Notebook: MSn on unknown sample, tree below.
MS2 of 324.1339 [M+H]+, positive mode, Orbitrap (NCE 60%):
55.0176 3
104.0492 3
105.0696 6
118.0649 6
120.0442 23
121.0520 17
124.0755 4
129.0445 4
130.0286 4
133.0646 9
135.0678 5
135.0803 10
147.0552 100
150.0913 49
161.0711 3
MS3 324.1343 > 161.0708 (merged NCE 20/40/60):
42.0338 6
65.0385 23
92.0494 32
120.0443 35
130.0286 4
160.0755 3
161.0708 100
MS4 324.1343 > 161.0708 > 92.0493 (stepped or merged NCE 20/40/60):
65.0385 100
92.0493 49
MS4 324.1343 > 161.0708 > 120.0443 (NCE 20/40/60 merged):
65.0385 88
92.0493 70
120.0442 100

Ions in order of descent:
C18H18N3O3+ -(C9H9NO2)-> C9H9N2O+ -(C3H3NO)-> C6H6N+
C18H18N3O3+ -(C9H9NO2)-> C9H9N2O+ -(C2H3N)-> C7H6NO+
Question: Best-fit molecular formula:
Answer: C18H17N3O3
Question: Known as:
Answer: N-(2-methoxyphenyl)-2-(4-oxoquinazolin-3(4H)-yl)propanamide
Question: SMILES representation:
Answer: COc1ccccc1NC(=O)C(C)n1cnc2ccccc2c1=O
